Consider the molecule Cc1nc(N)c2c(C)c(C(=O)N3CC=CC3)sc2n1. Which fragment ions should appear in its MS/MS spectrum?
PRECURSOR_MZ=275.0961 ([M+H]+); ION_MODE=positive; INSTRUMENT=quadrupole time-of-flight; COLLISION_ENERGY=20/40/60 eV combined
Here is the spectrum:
82.9957 : 2, 93.0454 : 3, 110.0066 : 8, 137.0173 : 48, 163.0330 : 6, 165.0122 : 7, 178.0439 : 23, 180.0595 : 4, 206.0389 : 44, 208.0543 : 2, 275.0971 : 100
